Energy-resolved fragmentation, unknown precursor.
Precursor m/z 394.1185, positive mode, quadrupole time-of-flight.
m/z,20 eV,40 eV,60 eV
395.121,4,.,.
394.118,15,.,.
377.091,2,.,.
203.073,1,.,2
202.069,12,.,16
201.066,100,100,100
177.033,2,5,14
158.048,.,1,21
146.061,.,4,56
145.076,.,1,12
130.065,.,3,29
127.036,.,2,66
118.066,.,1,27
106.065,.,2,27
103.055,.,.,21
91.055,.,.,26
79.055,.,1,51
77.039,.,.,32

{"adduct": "[M+H]+", "fragments": "201.066 C11H9N2O2+; 177.033 C8H5F4+; 158.048 C9H6N2O+; 145.076 C9H9N2+; 106.065 C7H8N+; 91.055 C7H7+; 79.055 C6H7+; 77.039 C6H5+", "formula": "C19H15F4N3O2", "smiles": "Cc1ccc(-n2[nH]c(C(=O)NC(c3ccc(F)cc3)C(F)(F)F)cc2=O)cc1"}
